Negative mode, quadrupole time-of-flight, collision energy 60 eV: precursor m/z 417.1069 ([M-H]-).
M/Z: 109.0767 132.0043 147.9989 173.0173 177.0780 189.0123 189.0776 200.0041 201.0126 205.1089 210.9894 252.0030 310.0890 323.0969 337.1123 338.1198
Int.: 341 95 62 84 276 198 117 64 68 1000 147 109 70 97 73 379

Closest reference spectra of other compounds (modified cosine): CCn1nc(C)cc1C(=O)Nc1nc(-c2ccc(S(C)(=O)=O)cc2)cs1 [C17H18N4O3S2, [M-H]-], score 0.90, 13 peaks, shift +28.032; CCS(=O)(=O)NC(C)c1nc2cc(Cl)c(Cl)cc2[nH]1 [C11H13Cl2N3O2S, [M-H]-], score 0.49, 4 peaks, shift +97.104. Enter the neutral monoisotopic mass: 418.1133. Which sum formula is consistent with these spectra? C19H22N4O3S2. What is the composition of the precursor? C19H21N4O3S2-. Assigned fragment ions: 338.1198 C18H18N4OS-, 337.1123 C18H17N4OS-, 323.0969 C17H15N4OS-, 252.0030 C10H8N2O2S2-, 201.0126 C10H5N2OS-, 109.0767 C6H9N2-. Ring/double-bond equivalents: 11. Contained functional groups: amide; sulfone; benzene ring; pyrazole; thiazole. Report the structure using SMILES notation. CCn1nc(C(C)C)cc1C(=O)Nc1nc(-c2ccc(S(C)(=O)=O)cc2)cs1.
